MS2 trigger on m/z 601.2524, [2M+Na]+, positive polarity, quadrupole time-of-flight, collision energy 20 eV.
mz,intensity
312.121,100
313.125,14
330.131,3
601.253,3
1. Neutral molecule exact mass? 289.1314
2. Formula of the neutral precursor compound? C16H19NO4
